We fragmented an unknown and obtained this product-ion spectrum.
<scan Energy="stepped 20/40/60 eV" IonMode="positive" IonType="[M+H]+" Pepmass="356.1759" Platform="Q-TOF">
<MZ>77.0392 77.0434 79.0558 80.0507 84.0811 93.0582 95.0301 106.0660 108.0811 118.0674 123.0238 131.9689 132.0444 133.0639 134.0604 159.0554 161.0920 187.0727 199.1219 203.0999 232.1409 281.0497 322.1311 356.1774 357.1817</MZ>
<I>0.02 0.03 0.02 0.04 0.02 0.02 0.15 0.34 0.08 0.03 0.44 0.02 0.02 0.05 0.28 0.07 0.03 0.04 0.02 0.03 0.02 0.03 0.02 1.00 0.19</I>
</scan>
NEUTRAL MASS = 355.1696
PRECURSOR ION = C20H23FN3O2+
FRAGMENTS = 134.0604 C8H8NO+; 108.0811 C7H10N+; 95.0301 C6H4F+
FORMULA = C20H22FN3O2
RDBE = 11
GROUPS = amide, benzene ring, pyridine, aryl fluoride
SMILES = O=C(Cc1cccc(F)c1)N1CCCN(C(=O)c2cncc(C)c2)CC1
